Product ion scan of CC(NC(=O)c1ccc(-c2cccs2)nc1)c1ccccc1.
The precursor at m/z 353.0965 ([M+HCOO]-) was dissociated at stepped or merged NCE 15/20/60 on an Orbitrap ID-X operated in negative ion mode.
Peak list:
BIG PEAKS (over 30%) at m/z 307.0910 [C18H15N2OS-],44.9977,160.0228 [C9H6NS-].
SMALL PEAKS (up to 5%) at m/z 163.0872.
